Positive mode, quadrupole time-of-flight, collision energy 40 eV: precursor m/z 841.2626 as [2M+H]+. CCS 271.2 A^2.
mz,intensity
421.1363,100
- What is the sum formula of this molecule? C24H18F2N2O3
